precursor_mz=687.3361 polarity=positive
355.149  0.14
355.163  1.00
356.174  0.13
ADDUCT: [2M+Na]+
FORMULA: C18H24N2O4
FRAGMENTS: 355.163 C18H24N2NaO4+
RDBE: 8
INSTRUMENT: Bruker timsTOF Pro 2
COLLISION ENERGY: 20 eV
CCS: 261.0
